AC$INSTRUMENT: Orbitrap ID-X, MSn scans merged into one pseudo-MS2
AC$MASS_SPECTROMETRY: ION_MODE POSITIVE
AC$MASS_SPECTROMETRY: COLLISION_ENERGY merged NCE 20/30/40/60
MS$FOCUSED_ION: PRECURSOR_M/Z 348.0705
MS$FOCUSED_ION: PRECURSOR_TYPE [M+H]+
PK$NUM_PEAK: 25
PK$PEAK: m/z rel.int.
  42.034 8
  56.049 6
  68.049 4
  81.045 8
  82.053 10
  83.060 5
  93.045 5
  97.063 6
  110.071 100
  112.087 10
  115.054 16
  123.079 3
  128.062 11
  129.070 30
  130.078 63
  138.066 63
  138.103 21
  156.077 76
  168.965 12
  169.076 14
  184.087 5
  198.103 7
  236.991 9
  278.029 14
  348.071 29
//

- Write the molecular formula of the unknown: C16H18BrN3O
- Ion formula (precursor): C16H19BrN3O+
- Product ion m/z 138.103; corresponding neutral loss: C9H7BrO
- Key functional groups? amide; benzene ring; pyrazole; aryl bromide
- Resolved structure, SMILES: CN(C(=O)C1(Cc2ccccc2Br)CC1)c1ccn(C)n1
